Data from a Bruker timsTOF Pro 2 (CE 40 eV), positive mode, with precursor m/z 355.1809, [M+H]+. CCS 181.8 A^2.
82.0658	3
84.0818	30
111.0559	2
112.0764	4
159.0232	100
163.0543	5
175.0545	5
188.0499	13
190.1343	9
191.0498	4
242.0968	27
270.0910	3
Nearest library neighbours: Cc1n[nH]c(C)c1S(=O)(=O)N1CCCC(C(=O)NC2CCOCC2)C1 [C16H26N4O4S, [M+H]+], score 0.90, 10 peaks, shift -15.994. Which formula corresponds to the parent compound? C16H26N4O3S. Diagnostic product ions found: 84.0818 = tetrahydropyridinium (piperidine type). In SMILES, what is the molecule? CCC1CCN1C(=O)C1CCCN(S(=O)(=O)c2c(C)n[nH]c2C)C1.
